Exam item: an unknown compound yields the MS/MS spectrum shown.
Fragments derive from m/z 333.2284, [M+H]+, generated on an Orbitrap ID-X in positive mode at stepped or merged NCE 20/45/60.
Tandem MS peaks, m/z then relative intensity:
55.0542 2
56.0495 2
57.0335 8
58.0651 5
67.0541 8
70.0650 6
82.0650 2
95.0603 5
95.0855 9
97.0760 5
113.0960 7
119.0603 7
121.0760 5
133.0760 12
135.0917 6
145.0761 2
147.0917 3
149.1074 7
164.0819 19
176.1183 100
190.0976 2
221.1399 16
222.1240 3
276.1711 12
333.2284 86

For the [M+H]+ case the neutral comes to 333.2284 - 1.0073 = 332.2211 Da.
With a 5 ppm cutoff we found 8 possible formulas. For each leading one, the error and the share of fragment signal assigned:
C18H28N4O2 -0.3 ppm, 100%
C13H29ClN8 +2.3 ppm, 32%
C11H28N10S -2.4 ppm, 31%
C15H29FN4O3 -3.7 ppm, 24%
C11H25FN10O +4.3 ppm, 31%
The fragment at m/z 57.0335 argues against C13H29ClN8, since only C18H28N4O2 gives a fit, namely C3H5O+.
With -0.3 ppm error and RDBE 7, C18H28N4O2 fits the fragments better than the alternatives.
Sub-formulas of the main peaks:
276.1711 C15H22N3O2+, loss of C3H7N
221.1399 C11H17N4O+, loss of C7H12O
176.1183 C10H14N3+, loss of C8H15NO2
164.0819 C8H10N3O+, loss of C10H19NO
133.0760 C8H9N2+, loss of C10H20N2O2
Product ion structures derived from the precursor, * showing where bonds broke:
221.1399 *NC(=O)c1cccc(N2CCN(C)CC2)n1
176.1183 *c1cccc(N2CCN(C)CC2)n1
Answer: C18H28N4O2, CN1CCN(c2cccc(C(=O)NCC3(C)CCCCO3)n2)CC1
